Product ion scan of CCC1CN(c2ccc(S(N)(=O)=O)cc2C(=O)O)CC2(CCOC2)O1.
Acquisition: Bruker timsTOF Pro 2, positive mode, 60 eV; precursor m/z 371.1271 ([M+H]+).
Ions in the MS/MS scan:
BIG PEAKS, >30%: [211.0177]
MID-SIZE PEAKS, 5-30%: [145.0525 [C9H7NO+], 225.0330 [C9H9N2O3S+], 144.0448 [C9H6NO+], 131.0369 [C8H5NO+], 171.0681, 130.0655, 170.0599 [C11H8NO+]]
Ion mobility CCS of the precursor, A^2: 188.8
